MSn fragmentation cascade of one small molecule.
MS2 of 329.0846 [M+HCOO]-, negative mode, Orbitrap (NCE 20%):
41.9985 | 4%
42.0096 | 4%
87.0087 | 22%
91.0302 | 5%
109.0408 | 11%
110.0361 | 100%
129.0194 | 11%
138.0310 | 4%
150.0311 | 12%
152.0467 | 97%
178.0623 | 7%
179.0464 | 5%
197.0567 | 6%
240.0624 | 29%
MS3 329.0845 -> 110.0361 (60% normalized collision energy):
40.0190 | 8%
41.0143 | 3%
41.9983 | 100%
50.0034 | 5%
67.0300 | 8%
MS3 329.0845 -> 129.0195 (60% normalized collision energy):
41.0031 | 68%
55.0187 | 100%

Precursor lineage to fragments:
C10H13N6O7- -(C6H9N3O6)-> C4H4N3O-
C10H13N6O7- -(C5H8N6O3)-> C5H5O4-
Candidate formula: C9H12N6O5
Chemotaxonomic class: Organooxygen compounds / Carbohydrates and carbohydrate conjugates
In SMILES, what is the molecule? n1c(N)ccn(C2OC(CO)(N=[N+]=[N-])C(O)C2O)c1=O
Which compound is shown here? 4'-Azidocytidine
